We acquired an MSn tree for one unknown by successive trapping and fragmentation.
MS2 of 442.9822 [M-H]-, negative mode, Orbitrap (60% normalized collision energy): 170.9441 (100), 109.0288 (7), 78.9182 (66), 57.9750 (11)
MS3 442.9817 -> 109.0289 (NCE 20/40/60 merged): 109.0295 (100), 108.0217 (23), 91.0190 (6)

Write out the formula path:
C18H12BrN4O3S- -(C12H7BrN4OS)-> C6H5O2-
Formula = C18H13BrN4O3S
Smiles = Brc1ccc(OCc2nnc3sc(C4COc5ccccc5O4)nn23)cc1
